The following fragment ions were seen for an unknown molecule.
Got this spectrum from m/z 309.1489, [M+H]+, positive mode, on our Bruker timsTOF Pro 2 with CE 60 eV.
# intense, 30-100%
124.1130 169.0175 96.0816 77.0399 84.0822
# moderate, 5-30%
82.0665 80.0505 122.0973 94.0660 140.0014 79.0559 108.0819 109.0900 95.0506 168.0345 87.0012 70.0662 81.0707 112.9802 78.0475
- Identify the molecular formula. C15H21ClN4O
- Present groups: amide, tertiary amine, piperidine, pyrazole, aryl chloride
- Assigned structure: O=C(NC1CCN(C2CC2)CC1)c1[nH]nc(C2CC2)c1Cl
